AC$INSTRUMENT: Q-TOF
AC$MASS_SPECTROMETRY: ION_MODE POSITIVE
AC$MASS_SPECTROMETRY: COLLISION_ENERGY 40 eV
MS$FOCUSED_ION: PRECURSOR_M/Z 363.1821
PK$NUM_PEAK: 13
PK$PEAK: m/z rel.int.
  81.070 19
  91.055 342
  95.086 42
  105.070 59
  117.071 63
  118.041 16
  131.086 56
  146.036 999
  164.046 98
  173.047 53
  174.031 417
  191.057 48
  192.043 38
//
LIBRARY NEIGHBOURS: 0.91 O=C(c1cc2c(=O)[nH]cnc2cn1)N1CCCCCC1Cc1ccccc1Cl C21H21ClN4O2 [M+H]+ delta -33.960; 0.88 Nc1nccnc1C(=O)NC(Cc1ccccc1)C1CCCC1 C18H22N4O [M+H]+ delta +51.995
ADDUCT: [M+H]+
NEUTRAL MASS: 362.1743
FORMULA: C21H22N4O2
SMILES: O=C(NCC1CCC(c2ccccc2)CC1)c1cc2c(=O)[nH]cnc2cn1
NAME: 4-oxo-N-[(4-phenylcyclohexyl)methyl]-3H,4H-pyrido[3,4-d]pyrimidine-6-carboxamide
